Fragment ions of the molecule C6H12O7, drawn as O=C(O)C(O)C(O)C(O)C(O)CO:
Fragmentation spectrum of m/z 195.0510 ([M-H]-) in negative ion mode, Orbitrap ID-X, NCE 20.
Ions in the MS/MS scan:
strong (>30%): 195.0503 75.0083 129.0188
medium (5-30%): 99.0084 87.0084 59.0134 177.0400 85.0291 89.0240 159.0295 57.0342
weak (<5%): 71.0134
